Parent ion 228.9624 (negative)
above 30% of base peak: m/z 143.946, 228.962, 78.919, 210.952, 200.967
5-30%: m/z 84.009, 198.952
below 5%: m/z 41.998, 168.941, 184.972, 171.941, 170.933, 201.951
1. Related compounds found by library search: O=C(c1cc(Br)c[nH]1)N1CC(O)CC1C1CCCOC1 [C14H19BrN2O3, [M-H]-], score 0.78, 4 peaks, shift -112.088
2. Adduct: [M-H]-
3. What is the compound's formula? C7H7BrN2O2
4. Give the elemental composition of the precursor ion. C7H6BrN2O2-
5. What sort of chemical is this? Organic acids and derivatives > Carboxylic acids and derivatives
6. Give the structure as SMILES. O=C1NCC(O)n2cc(Br)cc21
7. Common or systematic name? Mukanadin C
8. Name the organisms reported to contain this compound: Agelas nakamurai
9. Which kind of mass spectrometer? Orbitrap ID-X
10. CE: 30% (normalized)
